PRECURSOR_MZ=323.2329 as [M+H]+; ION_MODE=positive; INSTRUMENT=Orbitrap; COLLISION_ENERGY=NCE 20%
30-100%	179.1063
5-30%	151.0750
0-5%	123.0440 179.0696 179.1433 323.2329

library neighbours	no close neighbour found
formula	C18H30N2O3
name	N-(3,4-diethoxybenzyl)-N-[3-(4-morpholinyl)propyl]amine
smiles	CCOc1ccc(CNCCCN2CCOCC2)cc1OCC
